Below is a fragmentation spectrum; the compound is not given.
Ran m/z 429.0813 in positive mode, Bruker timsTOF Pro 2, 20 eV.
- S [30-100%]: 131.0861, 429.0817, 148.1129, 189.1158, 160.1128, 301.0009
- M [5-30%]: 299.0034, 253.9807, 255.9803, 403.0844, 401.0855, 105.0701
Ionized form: [M+H]+. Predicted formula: C21H21BrN2O3. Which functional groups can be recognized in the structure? amide, nitrile, benzene ring, aryl bromide. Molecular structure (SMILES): CCOc1cc(C#N)cc(Br)c1OCC(=O)NCC1(c2ccccc2)CC1.
